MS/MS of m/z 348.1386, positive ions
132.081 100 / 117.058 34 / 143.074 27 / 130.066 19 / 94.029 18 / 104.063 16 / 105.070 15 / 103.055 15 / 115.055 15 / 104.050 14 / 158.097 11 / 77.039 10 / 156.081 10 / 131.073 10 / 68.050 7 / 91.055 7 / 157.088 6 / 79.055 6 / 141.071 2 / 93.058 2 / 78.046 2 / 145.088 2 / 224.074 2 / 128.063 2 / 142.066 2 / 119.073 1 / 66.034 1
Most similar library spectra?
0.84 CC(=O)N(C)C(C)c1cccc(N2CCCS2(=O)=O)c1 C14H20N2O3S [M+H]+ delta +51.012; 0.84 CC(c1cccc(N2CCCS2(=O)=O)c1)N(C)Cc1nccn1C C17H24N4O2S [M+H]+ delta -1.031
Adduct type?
[M+H]+
Theoretical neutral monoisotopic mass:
347.1304
Formula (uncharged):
C17H21N3O3S
Double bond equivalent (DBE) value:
9
Report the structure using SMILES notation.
CC(c1cccc(N2CCCS2(=O)=O)c1)N(C)C(=O)c1ccc[nH]1
MS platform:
Bruker timsTOF Pro 2
CE:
60 eV
Collision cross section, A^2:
172.8
